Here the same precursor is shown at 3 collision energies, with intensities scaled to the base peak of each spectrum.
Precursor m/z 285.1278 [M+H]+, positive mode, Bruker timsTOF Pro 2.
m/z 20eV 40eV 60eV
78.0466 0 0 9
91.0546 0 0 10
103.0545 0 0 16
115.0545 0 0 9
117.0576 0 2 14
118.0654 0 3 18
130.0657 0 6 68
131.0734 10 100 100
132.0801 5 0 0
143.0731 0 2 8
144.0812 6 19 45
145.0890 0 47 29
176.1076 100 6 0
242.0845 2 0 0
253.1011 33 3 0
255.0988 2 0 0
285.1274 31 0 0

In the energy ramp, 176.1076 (C11H14NO+) starts as the base peak and 131.0734 (C9H9N+) ends as it.
Formula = C13H20N2O3S
Smiles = COCCN1CCc2ccc(S(=O)(=O)N(C)C)cc21
Name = 1-(2-methoxyethyl)-N,N-dimethyl-2,3-dihydro-1H-indole-6-sulfonamide
